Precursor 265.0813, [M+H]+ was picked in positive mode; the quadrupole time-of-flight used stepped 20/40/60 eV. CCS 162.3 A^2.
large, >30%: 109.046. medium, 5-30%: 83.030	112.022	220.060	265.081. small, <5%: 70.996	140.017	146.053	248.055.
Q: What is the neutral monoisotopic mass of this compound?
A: 264.0733
Q: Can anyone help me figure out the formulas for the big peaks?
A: 140.017 C6H6NOS+; 112.022 C5H6NS+; 109.046 C7H6F+
Q: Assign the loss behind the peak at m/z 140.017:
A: C7H8FN
Q: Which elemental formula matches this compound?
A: C13H13FN2OS
Q: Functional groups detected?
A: amide, benzene ring, thiazole, aryl fluoride
Q: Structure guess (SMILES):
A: Cc1nc(CC(=O)NCc2ccc(F)cc2)cs1
